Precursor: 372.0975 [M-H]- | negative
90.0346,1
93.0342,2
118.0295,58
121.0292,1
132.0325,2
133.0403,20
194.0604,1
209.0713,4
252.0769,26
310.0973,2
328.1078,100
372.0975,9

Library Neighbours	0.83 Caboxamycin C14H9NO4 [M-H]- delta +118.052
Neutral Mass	373.1063
Formula	C21H15N3O4
Precursor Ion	C21H14N3O4-
Neutral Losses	CO2 (carbon dioxide) to 328.1078
Class	Organoheterocyclic compounds > Azoles > Triazoles
Name	Deferasirox
Smiles	c1ccc(O)c(-c2nc(-c3ccccc3O)nn2-c2ccc(C(=O)O)cc2)c1
Instrument	Orbitrap ID-X, MSn scans merged into one pseudo-MS2
Collision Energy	stepped or merged NCE 20/30/40/60
